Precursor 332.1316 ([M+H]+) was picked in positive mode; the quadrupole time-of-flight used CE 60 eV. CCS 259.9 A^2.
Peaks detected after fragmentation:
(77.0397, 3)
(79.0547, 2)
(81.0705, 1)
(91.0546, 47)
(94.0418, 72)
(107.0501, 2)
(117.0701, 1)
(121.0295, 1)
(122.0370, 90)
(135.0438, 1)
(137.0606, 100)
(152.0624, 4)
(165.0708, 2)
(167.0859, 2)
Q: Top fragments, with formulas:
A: 137.0606 C8H9O2+; 122.0370 C7H6O2+; 94.0418 C6H6O+
Q: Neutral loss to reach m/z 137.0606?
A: C10H13NOS
Q: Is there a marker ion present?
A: 91.0546 = benzyl/tropylium, 77.0397 = phenyl
Q: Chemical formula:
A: C18H21NO3S
Q: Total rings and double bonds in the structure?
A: 9
Q: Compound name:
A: 2-(benzylsulfanyl)-N-[(4-hydroxy-3-methoxyphenyl)methyl]propanamide
Q: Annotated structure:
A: COc1cc(CNC(=O)C(C)SCc2ccccc2)ccc1O
